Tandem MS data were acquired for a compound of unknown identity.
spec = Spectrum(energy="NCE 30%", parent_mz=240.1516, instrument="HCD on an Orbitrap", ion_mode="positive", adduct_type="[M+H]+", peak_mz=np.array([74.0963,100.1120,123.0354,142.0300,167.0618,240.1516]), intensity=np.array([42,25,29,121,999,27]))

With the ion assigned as [M+H]+, the free molecule has mass 240.1516 - 1.0073 = 239.1443.
With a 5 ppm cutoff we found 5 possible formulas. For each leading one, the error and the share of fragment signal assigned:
C9H19F2N3O2 -0.9 ppm, 6%
C14H22ClN +1.0 ppm, 6%
C10H23FNO2P -3.0 ppm, 6%
C12H18FN3O +3.9 ppm, 90%
Evidence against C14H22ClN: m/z 123.0354 is matched only by C6H4FN2+ from C12H18FN3O.
C12H18FN3O was retained as the molecular formula: +3.9 ppm, RDBE 5, best fragment agreement.
Product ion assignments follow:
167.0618 C8H8FN2O+, loss of diethylamine (C4H11N)
74.0963 C4H12N+, loss of C8H7FN2O
Pretty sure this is Melanin probe-1, C12H18FN3O, SMILES CCN(CC)CCNC(=O)c1ccc(F)cn1.
